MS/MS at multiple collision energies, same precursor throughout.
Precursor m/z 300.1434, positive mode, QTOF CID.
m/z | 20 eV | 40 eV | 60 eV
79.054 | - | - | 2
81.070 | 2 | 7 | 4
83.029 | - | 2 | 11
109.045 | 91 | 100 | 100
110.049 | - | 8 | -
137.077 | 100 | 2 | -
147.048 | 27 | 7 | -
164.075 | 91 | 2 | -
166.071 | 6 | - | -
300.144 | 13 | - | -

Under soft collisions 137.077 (C9H10F+) leads; under hard collisions 109.045 (C7H6F+) leads.
- Precursor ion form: [M+H]+
- Which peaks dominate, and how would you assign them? 164.075 C6H14NO2S+; 147.048 C6H11O2S+; 137.077 C9H10F+; 109.045 C7H6F+
- Formula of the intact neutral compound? C15H22FNO2S
- Structure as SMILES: CCC(NCC1CCS(=O)(=O)CC1)c1ccccc1F
